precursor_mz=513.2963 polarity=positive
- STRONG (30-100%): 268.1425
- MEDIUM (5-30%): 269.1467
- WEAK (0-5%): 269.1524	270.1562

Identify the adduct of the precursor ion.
[2M+Na]+
Which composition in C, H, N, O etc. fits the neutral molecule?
C14H19N3O
Q: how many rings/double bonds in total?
7
MS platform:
Bruker timsTOF Pro 2
Energy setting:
40 eV
Collision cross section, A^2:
244.4
